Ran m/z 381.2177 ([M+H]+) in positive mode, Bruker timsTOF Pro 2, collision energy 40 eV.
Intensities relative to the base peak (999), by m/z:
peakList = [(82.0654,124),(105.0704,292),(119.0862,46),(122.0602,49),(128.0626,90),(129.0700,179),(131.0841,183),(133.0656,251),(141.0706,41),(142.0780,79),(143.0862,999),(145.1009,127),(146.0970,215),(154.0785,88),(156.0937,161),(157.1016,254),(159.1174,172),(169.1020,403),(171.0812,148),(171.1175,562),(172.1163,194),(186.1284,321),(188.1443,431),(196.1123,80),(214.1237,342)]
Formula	C23H28N2O3
Name	N-[(2,3-dihydro-1-benzofuran-3-yl)methyl]-4-hydroxy-4-[(3-methylphenyl)methyl]piperidine-1-carboxamide
Smiles	Cc1cccc(CC2(O)CCN(C(=O)NCC3COc4ccccc43)CC2)c1
